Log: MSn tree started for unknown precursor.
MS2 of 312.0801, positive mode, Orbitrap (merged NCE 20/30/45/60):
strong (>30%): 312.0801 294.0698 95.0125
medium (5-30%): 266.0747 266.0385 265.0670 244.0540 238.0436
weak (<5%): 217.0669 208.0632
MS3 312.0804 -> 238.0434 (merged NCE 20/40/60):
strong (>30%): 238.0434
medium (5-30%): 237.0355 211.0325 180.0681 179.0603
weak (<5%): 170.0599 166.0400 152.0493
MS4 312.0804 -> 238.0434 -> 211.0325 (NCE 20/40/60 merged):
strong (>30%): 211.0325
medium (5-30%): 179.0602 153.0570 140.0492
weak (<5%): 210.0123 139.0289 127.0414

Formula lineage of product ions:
C16H14N3O2S+ -(C3H6O2)-> C13H8N3S+ -(CHN)-> C12H7N2S+
Ion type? [M+H]+. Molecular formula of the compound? C16H13N3O2S. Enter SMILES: O=C(Nc1ccccc1-c1cn2c(n1)SCC2)c1ccco1.
